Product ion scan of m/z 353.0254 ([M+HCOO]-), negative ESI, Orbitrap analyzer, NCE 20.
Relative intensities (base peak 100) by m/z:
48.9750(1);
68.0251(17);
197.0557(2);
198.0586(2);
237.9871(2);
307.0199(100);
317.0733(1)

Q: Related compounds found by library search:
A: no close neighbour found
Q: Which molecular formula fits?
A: C12H13BrN4O
Q: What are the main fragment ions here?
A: 307.0199 C12H12BrN4O-; 68.0251 C2H2N3-
Q: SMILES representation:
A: CC(CC(=O)Nc1ccc(Br)cc1)n1cncn1
